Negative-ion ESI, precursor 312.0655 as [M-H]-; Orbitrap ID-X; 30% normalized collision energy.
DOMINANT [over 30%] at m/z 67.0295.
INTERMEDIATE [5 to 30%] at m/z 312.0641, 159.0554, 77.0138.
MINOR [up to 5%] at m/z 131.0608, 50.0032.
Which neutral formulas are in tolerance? C15H12ClN5O (-0.8 ppm), C20H11NO3 (-3.6 ppm), C18H10F3NO (+4.2 ppm); 29 CHNOPSFCl formulas within 5 ppm. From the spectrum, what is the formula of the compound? C15H12ClN5O. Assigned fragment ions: 67.0295 C3H3N2-; 50.0032 C3N-. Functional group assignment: amide, benzene ring, imidazole, aryl chloride. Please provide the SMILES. Cc1c(Cl)cccc1NC(=O)c1ccc(-n2ccnc2)nn1.
